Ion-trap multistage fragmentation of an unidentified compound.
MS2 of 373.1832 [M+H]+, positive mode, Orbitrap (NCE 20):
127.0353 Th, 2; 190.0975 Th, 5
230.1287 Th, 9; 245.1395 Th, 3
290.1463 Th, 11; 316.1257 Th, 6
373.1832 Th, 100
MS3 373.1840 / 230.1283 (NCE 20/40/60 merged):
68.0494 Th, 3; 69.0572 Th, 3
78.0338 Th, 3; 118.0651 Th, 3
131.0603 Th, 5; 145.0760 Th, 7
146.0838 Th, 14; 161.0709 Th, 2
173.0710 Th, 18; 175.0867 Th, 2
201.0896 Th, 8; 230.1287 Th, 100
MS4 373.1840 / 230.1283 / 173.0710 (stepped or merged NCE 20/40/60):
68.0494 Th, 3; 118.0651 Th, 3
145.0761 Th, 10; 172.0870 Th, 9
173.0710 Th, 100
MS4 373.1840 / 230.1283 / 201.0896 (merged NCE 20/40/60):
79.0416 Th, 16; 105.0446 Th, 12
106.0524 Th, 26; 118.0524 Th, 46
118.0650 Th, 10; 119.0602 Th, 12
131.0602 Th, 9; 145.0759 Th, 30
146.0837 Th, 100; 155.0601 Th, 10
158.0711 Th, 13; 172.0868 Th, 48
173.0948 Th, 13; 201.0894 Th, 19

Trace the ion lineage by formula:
C20H23F2N4O+, minus C7H7F2N gives C13H16N3O+, minus C3H7N gives C10H9N2O+
C20H23F2N4O+, minus C7H7F2N gives C13H16N3O+, minus C2H5 gives C11H11N3O+
{"formula": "C20H22F2N4O", "smiles": "O=C(NC1CC1)c1ccc(N2CCC(NCc3ccc(F)c(F)c3)C2)nc1", "name": "N-CYCLOPROPYL-6-(3-{[(3,4-DIFLUOROPHENYL)METHYL]AMINO}PYRROLIDIN-1-YL)PYRIDINE-3-CARBOXAMIDE"}
